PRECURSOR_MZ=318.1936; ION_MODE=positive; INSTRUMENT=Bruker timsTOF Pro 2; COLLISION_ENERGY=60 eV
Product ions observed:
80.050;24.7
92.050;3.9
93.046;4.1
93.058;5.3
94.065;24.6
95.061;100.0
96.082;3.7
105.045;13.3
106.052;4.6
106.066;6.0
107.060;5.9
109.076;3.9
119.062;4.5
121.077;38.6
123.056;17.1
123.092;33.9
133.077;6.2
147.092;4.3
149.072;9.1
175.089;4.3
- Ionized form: [M+H]+
- Neutral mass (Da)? 317.1852
- What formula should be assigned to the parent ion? C16H24N5O2+
- Top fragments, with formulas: 149.072 C8H9N2O+; 133.077 C8H9N2+; 123.092 C7H11N2+; 123.056 C6H7N2O+; 121.077 C7H9N2+; 105.045 C6H5N2+; 95.061 C5H7N2+; 80.050 C5H6N+
- What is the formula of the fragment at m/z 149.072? C8H9N2O+
- Lost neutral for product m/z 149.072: C8H15N3O
- What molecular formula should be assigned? C16H23N5O2
- What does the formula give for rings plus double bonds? 8
- Substructure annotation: amide, pyrazole
- Annotated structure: Cc1n[nH]cc1CN(C)C(=O)c1c2c(nn1C)C(C)OC(C)C2
